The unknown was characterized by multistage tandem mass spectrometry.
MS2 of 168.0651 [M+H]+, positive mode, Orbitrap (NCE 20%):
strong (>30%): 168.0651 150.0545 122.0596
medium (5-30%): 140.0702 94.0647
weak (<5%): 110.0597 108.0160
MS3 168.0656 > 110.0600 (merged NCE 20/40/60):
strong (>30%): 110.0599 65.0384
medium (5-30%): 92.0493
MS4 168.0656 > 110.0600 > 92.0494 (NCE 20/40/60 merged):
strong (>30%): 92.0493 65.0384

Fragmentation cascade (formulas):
C8H10NO3+ -(C2H2O2)-> C6H8NO+ -(H2O)-> C6H6N+
{"formula": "C8H9NO3", "name": "(4-Methyl-2-oxo-2H-pyridin-1-yl)-acetic acid", "smiles": "Cc1ccn(CC(=O)O)c(=O)c1"}
